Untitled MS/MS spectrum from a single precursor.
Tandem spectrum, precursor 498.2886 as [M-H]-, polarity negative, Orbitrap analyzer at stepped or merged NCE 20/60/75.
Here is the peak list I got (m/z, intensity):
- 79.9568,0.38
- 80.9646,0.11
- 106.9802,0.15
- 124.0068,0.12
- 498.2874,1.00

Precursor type [M-H]-; M(neutral) = 498.2886 + 1.0073 = 499.2959 Da.
Formula: C26H45NO6S, -1.8 ppm, RDBE 5 (one of 53 candidates at 5 ppm).
The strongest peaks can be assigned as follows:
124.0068 C2H6NO3S-, loss of C24H38O3; taurine
106.9802 C2H3O3S-, loss of C24H41NO3
80.9646 HO3S-, loss of C26H43NO3
79.9568 O3S-, loss of C26H44NO3; SO3 radical anion
Substructure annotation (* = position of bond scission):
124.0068 *NCCS(=O)(=O)O
106.9802 *CCS(=O)(=O)O
80.9646 *S(=O)(=O)O
79.9568 *S(=O)(=O)O
Correct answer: CC(CCC(=O)NCCS(=O)(=O)O)C1CCC2C3C(O)CC4CC(O)CCC4(C)C3CCC12C with formula C26H45NO6S
Natural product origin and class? Terpenoids / Steroids
